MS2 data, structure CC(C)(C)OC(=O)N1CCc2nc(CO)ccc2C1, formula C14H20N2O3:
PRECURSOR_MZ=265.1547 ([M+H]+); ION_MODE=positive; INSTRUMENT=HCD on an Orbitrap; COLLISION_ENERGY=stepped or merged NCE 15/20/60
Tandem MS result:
94.0650,5 "C6H8N+"; 103.0541,4 "C8H7+"; 106.0650,7 "C7H8N+"; 120.0807,21 "C8H10N+"; 130.0651,4 "C9H8N+"; 132.0681,5 "C8H8N2+"; 145.0759,5 "C9H9N2+"; 147.0916,44 "C9H11N2+"; 163.0866,7 "C9H11N2O+"; 191.0814,15 "C10H11N2O2+"; 209.0921,100 "C10H13N2O3+"; 265.1549,21 "C14H21N2O3+"
